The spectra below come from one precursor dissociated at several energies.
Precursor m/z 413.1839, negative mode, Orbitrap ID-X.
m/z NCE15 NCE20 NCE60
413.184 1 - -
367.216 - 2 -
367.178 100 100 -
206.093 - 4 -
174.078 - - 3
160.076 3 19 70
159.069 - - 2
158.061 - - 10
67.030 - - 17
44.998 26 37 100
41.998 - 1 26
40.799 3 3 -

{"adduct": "[M+HCOO]-", "fragments": "367.178 C20H23N4O3-; 160.076 C10H10NO-; 67.030 C3H3N2-; 41.998 CNO-", "formula": "C20H24N4O3", "smiles": "O=C1CCc2cc(CC(=O)NC3CC(Cn4cccn4)CC3O)ccc2N1"}
